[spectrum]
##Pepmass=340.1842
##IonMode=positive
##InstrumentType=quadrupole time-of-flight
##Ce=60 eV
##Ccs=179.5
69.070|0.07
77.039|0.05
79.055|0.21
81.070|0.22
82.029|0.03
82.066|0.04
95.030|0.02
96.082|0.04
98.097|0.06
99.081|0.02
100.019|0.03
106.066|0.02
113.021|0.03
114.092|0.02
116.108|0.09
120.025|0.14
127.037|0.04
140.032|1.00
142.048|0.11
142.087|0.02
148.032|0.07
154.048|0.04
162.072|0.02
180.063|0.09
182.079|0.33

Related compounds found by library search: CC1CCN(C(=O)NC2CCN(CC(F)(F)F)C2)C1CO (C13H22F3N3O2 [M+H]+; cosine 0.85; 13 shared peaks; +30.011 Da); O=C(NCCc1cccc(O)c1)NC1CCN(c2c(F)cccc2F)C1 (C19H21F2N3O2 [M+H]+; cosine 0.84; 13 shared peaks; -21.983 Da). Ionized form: [M+H]+. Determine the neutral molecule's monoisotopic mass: 339.1758. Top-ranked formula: C17H23F2N3O2. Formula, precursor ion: C17H24F2N3O2+. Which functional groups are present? alcohol; aniline nitrogen; urea; benzene ring; piperidine; pyrrolidine; aryl fluoride. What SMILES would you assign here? O=C(NC1CCN(c2c(F)cccc2F)C1)N1CCC(CO)CC1.
